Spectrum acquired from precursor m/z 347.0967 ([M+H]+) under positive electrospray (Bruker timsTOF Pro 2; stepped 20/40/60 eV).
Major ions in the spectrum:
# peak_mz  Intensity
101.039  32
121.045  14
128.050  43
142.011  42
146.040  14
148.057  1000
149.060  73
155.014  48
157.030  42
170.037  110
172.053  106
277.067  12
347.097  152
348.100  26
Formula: C18H16ClFN2O2. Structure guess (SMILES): COc1ccc(N(C)C(=O)Cc2c[nH]c3cc(F)ccc23)cc1Cl. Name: N-(3-chloro-4-methoxyphenyl)-2-(6-fluoro-1H-indol-3-yl)-N-methylacetamide.
